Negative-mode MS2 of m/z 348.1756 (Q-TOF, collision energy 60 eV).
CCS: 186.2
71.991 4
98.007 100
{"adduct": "[M-H]-", "neutral_mass": "349.1824", "candidate_formulas": "C18H27N3O2S (+1.4 ppm), C17H32ClNO2S (-3.9 ppm), C9H26F2N7O3P (+7.4 ppm), C13H25F2N7S (-9.0 ppm); 38 CHNOPSFCl formulas within 10 ppm", "formula": "C18H27N3O2S", "precursor_ion": "C18H26N3O2S-", "fragments": "98.007 C4H4NS-", "groups": "amide", "smiles": "Cc1nscc1C(=O)NC1CCCCN(C(=O)C2(C(C)C)CC2)C1"}
